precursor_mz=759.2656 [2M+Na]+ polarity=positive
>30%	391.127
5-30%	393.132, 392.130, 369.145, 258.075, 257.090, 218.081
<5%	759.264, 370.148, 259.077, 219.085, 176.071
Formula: C20H20N2O5
Fragments: 391.127 C20H20N2NaO5+; 257.090 C12H14N2NaO3+; 218.081 C12H12NO3+
Smiles: CC1Oc2ccccc2N(CCC(=O)NC(C(=O)O)c2ccccc2)C1=O
Instrument: Bruker timsTOF Pro 2
Collision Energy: 20/40/60 eV combined
Ccs: 269.4
